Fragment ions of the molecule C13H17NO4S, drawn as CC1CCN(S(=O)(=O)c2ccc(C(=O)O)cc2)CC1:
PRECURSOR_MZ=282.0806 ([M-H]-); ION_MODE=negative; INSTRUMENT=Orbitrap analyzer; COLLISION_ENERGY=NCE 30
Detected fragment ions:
mz: [238.0899,141.0011,162.0588,139.9932,64.9698,282.0796,63.9621]
ab: [100,45,38,16,12,9,5]
